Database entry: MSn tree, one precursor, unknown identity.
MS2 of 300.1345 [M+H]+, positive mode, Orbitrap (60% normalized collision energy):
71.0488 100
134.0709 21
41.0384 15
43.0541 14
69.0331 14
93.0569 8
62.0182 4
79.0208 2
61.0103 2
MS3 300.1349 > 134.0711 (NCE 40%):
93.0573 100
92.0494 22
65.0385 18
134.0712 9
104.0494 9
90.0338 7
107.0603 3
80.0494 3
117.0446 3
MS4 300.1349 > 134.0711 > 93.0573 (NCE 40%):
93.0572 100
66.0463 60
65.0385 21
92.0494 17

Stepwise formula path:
C16H18N3O3+ -(C9H10O3)-> C7H8N3+ -(CHN2)-> C6H7N+
Q: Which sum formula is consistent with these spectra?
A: C16H17N3O3
Q: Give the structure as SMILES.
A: O=C(Nc1cccc(-c2noc(C3CCCO3)n2)c1)C1CC1
